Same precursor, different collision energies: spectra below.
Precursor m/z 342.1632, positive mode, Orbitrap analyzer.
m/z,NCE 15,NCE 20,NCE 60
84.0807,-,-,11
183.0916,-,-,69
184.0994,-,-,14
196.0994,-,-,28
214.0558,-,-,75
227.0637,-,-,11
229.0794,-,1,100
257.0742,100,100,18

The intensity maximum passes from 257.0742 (C14H13N2OS+) at low energy to 229.0794 (C13H13N2S+) at high energy.
{"adduct": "[M+H]+", "fragments": "257.0742 C14H13N2OS+, 229.0794 C13H13N2S+, 227.0637 C13H11N2S+, 214.0558 C12H10N2S+, 184.0994 C12H12N2+, 183.0916 C12H11N2+, 84.0807 C5H10N+", "formula": "C19H23N3OS", "smiles": "Cc1ccc(-c2ccc(SCC(=O)N3CCCCC3)nn2)c(C)c1"}
